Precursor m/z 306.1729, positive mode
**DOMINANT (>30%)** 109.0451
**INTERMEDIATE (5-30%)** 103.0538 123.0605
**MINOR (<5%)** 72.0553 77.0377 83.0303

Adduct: [M+H]+
Neutral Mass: 305.1652
Candidate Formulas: C15H20FN5O (+1.4 ppm), C14H25ClFN3O (-4.6 ppm), C14H24FNO5 (+5.8 ppm); 17 CHNOPSFCl formulas within 10 ppm
Formula: C15H20FN5O
Fragments: 123.0605 C8H8F+, 109.0451 C7H6F+, 103.0538 C8H7+
Diagnostic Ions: 109.0451 = fluorobenzyl
Groups: amide, benzene ring, aryl fluoride
Smiles: c1(C(CC(C)(C)C)NC(=O)Cn2cnnn2)ccc(F)cc1
Instrument: Bruker timsTOF Pro 2
Collision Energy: 40 eV
Ccs: 183.4
